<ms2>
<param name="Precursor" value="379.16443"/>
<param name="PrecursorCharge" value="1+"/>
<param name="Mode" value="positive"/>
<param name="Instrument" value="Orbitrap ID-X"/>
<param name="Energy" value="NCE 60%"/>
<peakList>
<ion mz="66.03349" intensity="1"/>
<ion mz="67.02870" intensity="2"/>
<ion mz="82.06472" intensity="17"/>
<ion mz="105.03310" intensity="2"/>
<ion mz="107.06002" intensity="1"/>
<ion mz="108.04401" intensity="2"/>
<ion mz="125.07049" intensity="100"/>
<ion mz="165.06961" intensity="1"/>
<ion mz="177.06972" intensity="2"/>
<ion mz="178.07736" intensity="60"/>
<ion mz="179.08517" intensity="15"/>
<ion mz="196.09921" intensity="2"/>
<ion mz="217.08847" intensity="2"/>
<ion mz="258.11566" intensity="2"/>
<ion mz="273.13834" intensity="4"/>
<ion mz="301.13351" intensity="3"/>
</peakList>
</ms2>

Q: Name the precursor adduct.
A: [M+H]+
Q: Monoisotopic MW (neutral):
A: 378.1580
Q: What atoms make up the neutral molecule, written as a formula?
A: C22H22N2O4
Q: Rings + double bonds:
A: 13
Q: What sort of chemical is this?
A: Diphenylmethanes
Q: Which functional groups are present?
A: carboxylic acid, methoxy, benzene ring, pyrimidine
Q: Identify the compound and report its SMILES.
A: COC(c1ccccc1)(c1ccccc1)C(Oc1nc(C)cc(C)n1)C(=O)O
Q: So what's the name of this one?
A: Ambrisentan
